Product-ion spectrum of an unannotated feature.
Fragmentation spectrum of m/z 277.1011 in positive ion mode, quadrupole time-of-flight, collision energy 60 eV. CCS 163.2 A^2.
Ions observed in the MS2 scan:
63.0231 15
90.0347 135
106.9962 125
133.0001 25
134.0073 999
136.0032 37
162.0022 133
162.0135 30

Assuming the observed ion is [M+H]+, M is 277.1011 - 1.0073 = 276.0938 Da.
Exam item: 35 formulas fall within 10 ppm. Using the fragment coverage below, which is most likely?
C14H16N2O2S +2.1 ppm, 96%
C11H14F2N2O4 +6.0 ppm, 87%
C7H13FN8OS +7.7 ppm, 96%
Fragment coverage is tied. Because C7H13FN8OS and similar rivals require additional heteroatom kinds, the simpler C14H16N2O2S is chosen (+2.1 ppm; RDBE 8).
With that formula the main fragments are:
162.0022 C8H4NOS+, loss of C6H13NO
134.0073 C7H4NS+, loss of C7H13NO2
90.0347 C6H4N+, loss of C8H13NO2S
Each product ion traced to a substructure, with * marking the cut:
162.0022 *C(=O)c1ccc2ncsc2c1
134.0073 *c1ccc2ncsc2c1
Which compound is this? 6-(4-methoxypiperidine-1-carbonyl)-1,3-benzothiazole, C14H16N2O2S, SMILES COC1CCN(C(=O)c2ccc3ncsc3c2)CC1.
